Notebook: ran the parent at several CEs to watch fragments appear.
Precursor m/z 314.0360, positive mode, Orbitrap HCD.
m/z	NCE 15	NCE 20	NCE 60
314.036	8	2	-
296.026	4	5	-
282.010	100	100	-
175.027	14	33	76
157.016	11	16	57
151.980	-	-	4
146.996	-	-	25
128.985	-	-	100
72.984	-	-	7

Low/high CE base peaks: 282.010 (C11H9ClN3O2S+) / 128.985 (C4H2ClN2O+).
Which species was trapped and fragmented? [M+H]+
Formula: C12H12ClN3O3S
Putative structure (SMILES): CCn1cc(Cl)c(C(=O)Nc2ccsc2C(=O)OC)n1
